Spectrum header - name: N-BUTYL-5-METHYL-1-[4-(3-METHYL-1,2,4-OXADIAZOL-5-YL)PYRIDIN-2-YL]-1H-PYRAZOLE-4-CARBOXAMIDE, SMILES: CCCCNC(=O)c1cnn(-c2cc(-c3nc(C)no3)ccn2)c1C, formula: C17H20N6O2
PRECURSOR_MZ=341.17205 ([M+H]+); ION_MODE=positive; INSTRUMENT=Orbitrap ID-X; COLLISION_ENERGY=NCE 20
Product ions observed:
- 341.17139	1.00 <C17H21N6O2+>
- 285.13470	0.05
- 268.08276	0.13 <C13H10N5O2+>
- 242.10345	0.03 <C12H12N5O+>
